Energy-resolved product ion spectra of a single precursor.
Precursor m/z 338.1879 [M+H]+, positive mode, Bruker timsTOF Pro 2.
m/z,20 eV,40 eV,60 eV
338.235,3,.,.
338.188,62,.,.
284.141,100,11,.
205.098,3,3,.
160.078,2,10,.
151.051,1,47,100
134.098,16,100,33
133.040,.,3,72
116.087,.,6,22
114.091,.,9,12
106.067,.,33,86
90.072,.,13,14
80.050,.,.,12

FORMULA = C17H24FN3O3
SMILES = O=C(NCc1ccnc(OC2CCC2)c1)N1CCCOC(CF)C1
